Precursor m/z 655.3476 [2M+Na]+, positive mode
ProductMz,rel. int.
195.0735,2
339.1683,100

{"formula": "C18H24N2O3", "rdbe": "8", "smiles": "O=C(CCCN1CCOC1=O)NC1CCCCc2ccccc21", "name": "4-(2-oxo-1,3-oxazolidin-3-yl)-N-{6,7,8,9-tetrahydro-5H-benzo[7]annulen-5-yl}butanamide", "instrument": "Bruker timsTOF Pro 2", "collision_energy": "60 eV", "ccs": "250.7"}
